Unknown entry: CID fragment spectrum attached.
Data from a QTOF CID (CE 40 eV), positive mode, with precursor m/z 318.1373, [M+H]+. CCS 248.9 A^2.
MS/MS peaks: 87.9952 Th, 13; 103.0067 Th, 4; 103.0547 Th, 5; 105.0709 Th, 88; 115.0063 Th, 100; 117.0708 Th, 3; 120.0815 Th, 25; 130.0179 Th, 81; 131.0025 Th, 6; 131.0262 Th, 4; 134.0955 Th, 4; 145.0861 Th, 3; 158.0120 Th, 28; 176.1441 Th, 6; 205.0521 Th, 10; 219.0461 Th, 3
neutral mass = 317.1295
precursor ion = C17H21ClN3O+
formula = C17H20ClN3O
groups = amide; benzene ring; pyrimidine; aryl chloride
smiles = Cc1ccccc1C(CC(C)C)NC(=O)c1ncncc1Cl
name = 5-chloro-N-[3-methyl-1-(2-methylphenyl)butyl]pyrimidine-4-carboxamide
